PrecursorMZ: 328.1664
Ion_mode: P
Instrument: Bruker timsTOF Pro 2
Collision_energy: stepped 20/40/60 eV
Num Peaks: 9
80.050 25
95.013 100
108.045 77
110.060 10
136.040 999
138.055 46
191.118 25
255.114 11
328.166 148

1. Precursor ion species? [M+H]+
2. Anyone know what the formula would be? C18H21N3O3
3. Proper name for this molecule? 5-[4-(3-methoxyphenyl)piperazine-1-carbonyl]-1-methyl-1,2-dihydropyridin-2-one
4. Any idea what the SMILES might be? COc1cccc(N2CCN(C(=O)c3ccc(=O)n(C)c3)CC2)c1
